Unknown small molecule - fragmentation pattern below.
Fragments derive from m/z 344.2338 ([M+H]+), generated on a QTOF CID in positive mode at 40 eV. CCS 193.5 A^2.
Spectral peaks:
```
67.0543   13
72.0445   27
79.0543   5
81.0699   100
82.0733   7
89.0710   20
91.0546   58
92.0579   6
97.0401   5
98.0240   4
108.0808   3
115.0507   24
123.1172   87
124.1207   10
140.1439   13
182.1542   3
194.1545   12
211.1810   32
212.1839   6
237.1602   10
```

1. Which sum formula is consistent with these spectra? C20H29N3O2
2. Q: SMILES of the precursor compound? CC(NC(=O)CCNC(=O)NCc1ccccc1)C1CC2CCC1C2
